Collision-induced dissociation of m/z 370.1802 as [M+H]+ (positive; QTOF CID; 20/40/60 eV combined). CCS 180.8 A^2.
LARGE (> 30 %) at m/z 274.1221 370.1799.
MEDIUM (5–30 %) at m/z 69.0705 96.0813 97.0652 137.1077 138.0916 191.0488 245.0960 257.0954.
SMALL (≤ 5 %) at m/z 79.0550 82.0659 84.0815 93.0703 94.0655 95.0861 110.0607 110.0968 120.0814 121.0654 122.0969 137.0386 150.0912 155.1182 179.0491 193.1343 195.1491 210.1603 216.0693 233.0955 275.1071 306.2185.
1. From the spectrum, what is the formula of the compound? C17H27N3O4S
2. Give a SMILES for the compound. C1(=O)CCC(NS(=O)(=O)C2CN(C(=O)C3CCCC3)C2)C2(CCC2)N1
